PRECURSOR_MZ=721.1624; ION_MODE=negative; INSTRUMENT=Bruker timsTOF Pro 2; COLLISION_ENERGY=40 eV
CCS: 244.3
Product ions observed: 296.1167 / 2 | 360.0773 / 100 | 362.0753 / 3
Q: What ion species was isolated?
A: [2M-H]-
Q: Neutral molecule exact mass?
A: 361.0845
Q: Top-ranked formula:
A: C15H15N5O4S
Q: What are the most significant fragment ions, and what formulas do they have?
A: 360.0773 C15H14N5O4S-
